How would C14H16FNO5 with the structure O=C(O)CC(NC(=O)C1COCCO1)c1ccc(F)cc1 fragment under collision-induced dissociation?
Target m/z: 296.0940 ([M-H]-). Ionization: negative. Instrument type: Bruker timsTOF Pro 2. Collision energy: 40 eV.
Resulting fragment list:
86.0252 ... 21 <C3H4NO2->, 121.0460 ... 6 <C8H6F->, 130.0511 ... 100 <C5H8NO3->
